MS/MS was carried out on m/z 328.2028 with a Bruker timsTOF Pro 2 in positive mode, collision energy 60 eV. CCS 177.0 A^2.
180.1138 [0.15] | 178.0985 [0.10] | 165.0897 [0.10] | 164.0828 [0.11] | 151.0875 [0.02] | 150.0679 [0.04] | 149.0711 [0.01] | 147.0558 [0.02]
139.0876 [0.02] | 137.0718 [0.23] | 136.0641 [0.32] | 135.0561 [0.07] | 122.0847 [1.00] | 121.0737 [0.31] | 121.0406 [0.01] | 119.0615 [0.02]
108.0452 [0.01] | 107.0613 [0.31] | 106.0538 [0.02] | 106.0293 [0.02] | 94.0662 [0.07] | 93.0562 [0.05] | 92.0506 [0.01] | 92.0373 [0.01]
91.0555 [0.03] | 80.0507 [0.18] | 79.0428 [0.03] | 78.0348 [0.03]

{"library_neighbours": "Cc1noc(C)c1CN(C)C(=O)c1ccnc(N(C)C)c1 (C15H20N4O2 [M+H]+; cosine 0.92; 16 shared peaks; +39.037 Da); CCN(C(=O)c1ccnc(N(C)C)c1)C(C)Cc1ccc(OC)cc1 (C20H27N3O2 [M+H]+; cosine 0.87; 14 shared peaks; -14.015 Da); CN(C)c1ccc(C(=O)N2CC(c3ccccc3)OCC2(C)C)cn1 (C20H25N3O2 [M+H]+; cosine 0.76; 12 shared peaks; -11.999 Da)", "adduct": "[M+H]+", "neutral_mass": "327.1947", "candidate_formulas": "C19H25N3O2 (+2.6 ppm), C18H30ClNO2 (-3.0 ppm), C15H31ClFNO3 (-6.5 ppm), C16H29N3O2S (-7.7 ppm), C12H30N3O5P (+9.8 ppm); 28 CHNOPSFCl formulas within 10 ppm", "formula": "C19H25N3O2", "fragments": "136.0641 C7H8N2O+, 122.0847 C7H10N2+, 107.0613 C6H7N2+", "smiles": "COc1ccc(CC(C)N(C)C(=O)c2ccnc(N(C)C)c2)cc1"}
